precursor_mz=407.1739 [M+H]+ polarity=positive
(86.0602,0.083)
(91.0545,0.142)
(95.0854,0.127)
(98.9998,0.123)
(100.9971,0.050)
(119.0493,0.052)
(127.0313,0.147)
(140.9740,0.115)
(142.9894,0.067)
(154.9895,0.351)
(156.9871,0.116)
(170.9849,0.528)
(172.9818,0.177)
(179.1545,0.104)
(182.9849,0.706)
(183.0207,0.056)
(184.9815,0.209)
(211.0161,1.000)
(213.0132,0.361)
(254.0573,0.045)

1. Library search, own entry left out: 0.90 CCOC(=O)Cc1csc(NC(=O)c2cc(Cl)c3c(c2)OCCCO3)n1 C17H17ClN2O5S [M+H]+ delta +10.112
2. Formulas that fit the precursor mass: C21H27ClN2O4 (+1.7 ppm), C17H25F3N4O2S (+3.9 ppm), C15H25F2N6O3P (-6.8 ppm), C15H26N4O9 (-8.3 ppm); 142 CHNOPSFCl formulas within 10 ppm
3. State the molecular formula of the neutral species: C21H27ClN2O4
4. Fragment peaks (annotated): 211.0161 C10H8ClO3+, 182.9849 C8H4ClO3+, 170.9849 C7H4ClO3+, 154.9895 C7H4ClO2+, 127.0313 C7H8Cl+, 98.9998 C5H4Cl+, 95.0854 C7H11+, 91.0545 C7H7+
5. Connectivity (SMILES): N1(C(C)=O)CCN(C(=O)c2cc(Cl)c3c(c2)OCCCO3)CC12CCCCC2
6. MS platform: Bruker timsTOF Pro 2
7. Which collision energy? 60 eV
8. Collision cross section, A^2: 197.4
